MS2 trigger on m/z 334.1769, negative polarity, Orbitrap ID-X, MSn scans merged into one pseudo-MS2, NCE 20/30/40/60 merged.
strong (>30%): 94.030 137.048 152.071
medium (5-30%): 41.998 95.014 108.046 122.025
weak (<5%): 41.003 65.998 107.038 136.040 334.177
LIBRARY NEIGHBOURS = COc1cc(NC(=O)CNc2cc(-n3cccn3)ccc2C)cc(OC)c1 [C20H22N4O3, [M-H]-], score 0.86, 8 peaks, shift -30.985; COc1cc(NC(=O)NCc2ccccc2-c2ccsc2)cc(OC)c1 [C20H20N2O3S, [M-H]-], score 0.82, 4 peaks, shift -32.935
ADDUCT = [M-H]-
NEUTRAL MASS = 335.1845
FORMULA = C17H25N3O4
FRAGMENTS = 152.071 C8H10NO2-, 137.048 C7H7NO2-, 108.046 C6H6NO-, 94.030 C5H4NO-, 41.998 CNO-
DIAGNOSTIC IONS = 41.998 = cyanate
NAME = 1-(3,5-Dimethoxyphenyl)-3-[1-(oxan-4-yl)azetidin-3-yl]urea
SMILES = COc1cc(NC(=O)NC2CN(C3CCOCC3)C2)cc(OC)c1
